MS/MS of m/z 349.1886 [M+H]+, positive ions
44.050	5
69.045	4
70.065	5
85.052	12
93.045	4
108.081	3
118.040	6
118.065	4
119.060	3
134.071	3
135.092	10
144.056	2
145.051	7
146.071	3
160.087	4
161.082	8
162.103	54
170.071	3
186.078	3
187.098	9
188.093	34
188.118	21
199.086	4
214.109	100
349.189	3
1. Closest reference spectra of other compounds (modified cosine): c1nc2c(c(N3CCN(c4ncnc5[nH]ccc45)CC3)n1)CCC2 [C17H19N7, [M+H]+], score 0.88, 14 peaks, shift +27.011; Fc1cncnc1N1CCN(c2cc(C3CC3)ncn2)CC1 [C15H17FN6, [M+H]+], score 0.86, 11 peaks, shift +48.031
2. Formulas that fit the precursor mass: C18H20N8 (+0.7 ppm), C16H29ClN2O4 (-0.8 ppm), C15H29FN4S2 (-1.3 ppm), C17H30ClFN2S (+3.2 ppm); 16 CHNOPSFCl formulas within 5 ppm
3. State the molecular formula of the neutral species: C18H20N8
4. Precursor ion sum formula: C18H21N8+
5. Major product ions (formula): 214.109 C11H12N5+, 188.118 C11H14N3+, 188.093 C9H10N5+, 187.098 C10H11N4+, 162.103 C9H12N3+, 161.082 C8H9N4+, 145.051 C7H5N4+, 118.040 C6H4N3+
6. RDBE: 13
7. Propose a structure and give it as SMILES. c1cn(-c2cc(N3CCN(c4cc(C5CC5)ncn4)CC3)ncn2)cn1
8. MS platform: Orbitrap ID-X
9. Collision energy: 60% (normalized)
